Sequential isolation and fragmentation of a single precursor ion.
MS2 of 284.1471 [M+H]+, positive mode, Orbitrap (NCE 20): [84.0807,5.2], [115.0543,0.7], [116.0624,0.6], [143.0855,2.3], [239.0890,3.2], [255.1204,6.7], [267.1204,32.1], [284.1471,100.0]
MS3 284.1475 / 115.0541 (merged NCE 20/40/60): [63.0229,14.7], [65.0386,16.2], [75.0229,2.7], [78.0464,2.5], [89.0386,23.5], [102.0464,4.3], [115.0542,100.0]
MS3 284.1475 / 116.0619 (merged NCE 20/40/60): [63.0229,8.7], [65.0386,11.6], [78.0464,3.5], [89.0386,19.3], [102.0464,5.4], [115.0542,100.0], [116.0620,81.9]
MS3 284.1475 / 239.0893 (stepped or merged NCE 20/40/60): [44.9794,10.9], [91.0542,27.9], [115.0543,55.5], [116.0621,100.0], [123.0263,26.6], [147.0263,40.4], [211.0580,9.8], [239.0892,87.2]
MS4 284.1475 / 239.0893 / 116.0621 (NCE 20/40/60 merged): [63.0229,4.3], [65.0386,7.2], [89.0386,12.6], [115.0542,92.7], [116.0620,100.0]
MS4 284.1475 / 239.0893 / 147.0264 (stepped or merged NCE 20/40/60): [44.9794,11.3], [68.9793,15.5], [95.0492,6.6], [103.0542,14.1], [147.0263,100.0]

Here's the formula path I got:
C18H22NS+, minus C9H15NS gives C9H7+
C18H22NS+, minus C9H14NS gives C9H8+
C18H22NS+, minus C2H7N gives C16H15S+, minus C7H7S gives C9H8+
C18H22NS+, minus C2H7N gives C16H15S+, minus C7H8 gives C9H7S+
FORMULA: C18H21NS
SMILES: Cc1ccc(Sc2ccccc2C2CCNCC2)cc1
NAME: Tedatioxetine
